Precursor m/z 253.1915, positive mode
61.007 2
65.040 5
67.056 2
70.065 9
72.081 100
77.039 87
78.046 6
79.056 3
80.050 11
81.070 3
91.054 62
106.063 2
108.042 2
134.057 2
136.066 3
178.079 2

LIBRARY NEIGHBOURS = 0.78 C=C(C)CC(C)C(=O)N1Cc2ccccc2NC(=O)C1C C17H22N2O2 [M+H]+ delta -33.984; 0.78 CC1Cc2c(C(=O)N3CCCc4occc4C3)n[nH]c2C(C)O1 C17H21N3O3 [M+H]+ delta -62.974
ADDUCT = [M+H]+
FORMULA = C14H24N2O2
RDBE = 4
GROUPS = urea
SMILES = CCOC1CC(NC(=O)N(C)C2CC2)C12CCC2
INSTRUMENT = Bruker timsTOF Pro 2
COLLISION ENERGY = 60 eV
CCS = 157.8
